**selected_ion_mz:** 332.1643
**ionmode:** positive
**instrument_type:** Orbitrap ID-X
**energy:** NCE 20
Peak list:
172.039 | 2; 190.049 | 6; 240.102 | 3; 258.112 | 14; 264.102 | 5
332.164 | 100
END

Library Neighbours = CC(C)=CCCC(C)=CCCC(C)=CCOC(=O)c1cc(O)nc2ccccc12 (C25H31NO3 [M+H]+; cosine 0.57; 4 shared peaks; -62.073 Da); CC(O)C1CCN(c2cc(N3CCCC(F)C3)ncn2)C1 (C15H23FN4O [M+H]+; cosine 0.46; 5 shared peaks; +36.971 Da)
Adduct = [M+H]+
Formula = C22H21NO2
Smiles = Cc1ccc(C(=O)c2cn(CC3CCC3)c3ccccc3c2=O)cc1
